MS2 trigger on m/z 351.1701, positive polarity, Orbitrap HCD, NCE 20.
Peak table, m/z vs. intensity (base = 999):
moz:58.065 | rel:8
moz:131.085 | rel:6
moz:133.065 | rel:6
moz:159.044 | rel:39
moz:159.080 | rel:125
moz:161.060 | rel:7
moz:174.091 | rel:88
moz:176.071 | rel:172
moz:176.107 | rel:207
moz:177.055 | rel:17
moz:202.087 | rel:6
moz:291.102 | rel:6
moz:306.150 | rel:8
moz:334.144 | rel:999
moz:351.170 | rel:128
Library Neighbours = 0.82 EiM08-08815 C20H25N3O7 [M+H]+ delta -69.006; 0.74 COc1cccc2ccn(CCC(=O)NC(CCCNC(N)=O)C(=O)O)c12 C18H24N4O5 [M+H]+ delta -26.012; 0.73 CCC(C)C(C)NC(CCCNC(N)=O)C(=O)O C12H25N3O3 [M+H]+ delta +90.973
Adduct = [M+H]+
Neutral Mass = 350.1630
Formula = C21H22N2O3
Smiles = NC(=O)c1ccccc1CCC(=O)N1Cc2ccc(O)cc2C2(CC2)C1
